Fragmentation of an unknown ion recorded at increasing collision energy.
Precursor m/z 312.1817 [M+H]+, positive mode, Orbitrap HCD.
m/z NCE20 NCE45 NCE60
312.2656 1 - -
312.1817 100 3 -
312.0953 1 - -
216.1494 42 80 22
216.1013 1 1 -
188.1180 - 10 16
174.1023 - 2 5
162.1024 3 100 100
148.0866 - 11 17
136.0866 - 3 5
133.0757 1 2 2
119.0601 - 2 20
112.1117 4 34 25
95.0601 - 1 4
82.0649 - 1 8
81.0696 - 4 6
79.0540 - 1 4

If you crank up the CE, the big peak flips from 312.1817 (C17H22N5O+) to 162.1024 (C9H12N3+).
fragments	216.1494 C13H18N3+; 188.1180 C11H14N3+; 162.1024 C9H12N3+; 148.0866 C8H10N3+; 119.0601 C7H7N2+
formula	C17H21N5O
smiles	c1cnc(OCC2CCCN(c3ccnc(C4CC4)n3)C2)nc1
